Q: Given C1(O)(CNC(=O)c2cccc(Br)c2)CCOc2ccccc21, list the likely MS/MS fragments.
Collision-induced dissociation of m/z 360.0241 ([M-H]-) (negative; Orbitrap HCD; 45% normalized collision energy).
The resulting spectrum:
41.9980 16 CNO-
78.9183 100 Br-
93.0338 20 C6H5O-
147.0443 38 C9H7O2-
197.9551 45 C7H5BrNO-
331.9918 16 C15H11BrNO3-
